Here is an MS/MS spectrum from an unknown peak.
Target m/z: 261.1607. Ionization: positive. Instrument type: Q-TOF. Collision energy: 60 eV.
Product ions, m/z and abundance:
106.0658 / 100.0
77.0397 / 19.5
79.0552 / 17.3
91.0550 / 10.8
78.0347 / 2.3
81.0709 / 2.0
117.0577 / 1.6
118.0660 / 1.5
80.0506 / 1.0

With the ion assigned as [M+H]+, the free molecule has mass 261.1607 - 1.0073 = 260.1534.
9 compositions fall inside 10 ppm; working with C15H20N2O2 (+3.6 ppm; RDBE 7).
How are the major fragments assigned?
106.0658 C7H8N+, loss of C8H13NO2
91.0550 C7H7+, loss of C8H14N2O2; benzyl/tropylium
79.0552 C6H7+, loss of C9H14N2O2
77.0397 C6H5+, loss of C9H16N2O2; phenyl
Fragment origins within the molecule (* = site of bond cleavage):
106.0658 *Cc1ccccc1N*
91.0550 *Cc1ccccc1*
79.0552 *c1ccccc1*
77.0397 *c1ccccc1*
Output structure CC1CC(N2CC(=O)Nc3ccccc3C2)CCO1, formula C15H20N2O2.
